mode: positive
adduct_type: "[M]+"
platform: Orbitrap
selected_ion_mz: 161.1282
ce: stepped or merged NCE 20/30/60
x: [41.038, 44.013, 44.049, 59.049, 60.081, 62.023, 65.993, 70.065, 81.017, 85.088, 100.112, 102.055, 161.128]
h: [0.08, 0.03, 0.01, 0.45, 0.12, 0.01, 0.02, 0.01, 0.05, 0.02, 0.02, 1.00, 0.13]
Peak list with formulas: 102.055 C4H8NO2+, 60.081 C3H10N+, 59.049 C3H7O+, 44.013 CH2NO+, 41.038 C3H5+. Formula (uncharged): C7H17N2O2+. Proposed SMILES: CC(C[N+](C)(C)C)OC(N)=O. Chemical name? bethanechol.
